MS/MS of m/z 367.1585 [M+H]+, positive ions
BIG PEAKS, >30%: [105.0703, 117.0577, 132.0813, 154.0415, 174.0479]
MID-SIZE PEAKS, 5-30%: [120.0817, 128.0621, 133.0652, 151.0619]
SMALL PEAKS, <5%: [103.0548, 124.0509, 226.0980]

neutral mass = 366.1503
candidate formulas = C17H20F2N4O3 (+2.4 ppm), C14H25Cl2FN6 (+2.9 ppm), C12H26F3N2O5P (-5.2 ppm); 82 CHNOPSFCl formulas within 10 ppm
formula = C17H20F2N4O3
smiles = Cn1cc(NC(=O)NCC2(c3ccccc3)COCCO2)c(C(F)F)n1
instrument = Bruker timsTOF Pro 2
collision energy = 40 eV
ccs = 180.8
